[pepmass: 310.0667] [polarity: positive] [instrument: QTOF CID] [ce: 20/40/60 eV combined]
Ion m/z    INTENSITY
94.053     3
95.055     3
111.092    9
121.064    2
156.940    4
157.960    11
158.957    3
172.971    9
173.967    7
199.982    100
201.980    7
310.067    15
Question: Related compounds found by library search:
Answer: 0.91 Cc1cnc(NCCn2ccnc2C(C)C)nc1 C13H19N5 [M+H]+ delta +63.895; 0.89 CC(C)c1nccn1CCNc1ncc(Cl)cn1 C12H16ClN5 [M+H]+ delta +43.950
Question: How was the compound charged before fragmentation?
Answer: [M+H]+
Question: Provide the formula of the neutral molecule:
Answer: C12H16BrN5
Question: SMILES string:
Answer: CC(C)c1nccn1CCNc1ncc(Br)cn1
